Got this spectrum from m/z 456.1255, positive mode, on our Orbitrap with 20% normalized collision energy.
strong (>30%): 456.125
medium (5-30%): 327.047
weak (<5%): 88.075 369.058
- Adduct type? [M+H]+
- Which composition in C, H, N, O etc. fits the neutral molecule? C22H22ClN5O2S
- Which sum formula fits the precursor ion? C22H23ClN5O2S+
- Identify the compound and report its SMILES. C(Cc1cc2c(s1)-n1c(C)nnc1CN=C2c1ccccc1Cl)C(=O)N1CCOCC1
- Name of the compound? Apafant
